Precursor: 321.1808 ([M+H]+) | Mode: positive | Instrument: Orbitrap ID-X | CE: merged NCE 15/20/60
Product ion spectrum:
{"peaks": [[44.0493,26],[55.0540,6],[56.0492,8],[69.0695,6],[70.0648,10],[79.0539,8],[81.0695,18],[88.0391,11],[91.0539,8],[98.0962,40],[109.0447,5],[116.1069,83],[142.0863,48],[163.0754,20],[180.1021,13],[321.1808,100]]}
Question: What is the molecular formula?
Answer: C17H24N2O4
Question: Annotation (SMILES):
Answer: C1CCC(CO)CN1C(=O)NCCc1ccc2c(c1)OCCO2
